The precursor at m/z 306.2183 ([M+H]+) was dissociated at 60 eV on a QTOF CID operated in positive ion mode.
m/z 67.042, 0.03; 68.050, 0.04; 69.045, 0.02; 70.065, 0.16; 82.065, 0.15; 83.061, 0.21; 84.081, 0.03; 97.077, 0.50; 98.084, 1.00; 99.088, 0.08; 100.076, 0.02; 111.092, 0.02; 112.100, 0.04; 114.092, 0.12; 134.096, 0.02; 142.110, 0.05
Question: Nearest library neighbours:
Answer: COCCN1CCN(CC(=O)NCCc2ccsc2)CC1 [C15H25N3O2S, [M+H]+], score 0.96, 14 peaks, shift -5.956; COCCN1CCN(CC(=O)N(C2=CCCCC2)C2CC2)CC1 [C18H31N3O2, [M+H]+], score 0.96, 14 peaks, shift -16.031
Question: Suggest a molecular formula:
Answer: C17H27N3O2
Question: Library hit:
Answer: N-(2,3-dimethylphenyl)-2-[4-(2-methoxyethyl)piperazin-1-yl]acetamide
Question: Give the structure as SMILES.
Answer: COCCN1CCN(CC(=O)Nc2cccc(C)c2C)CC1
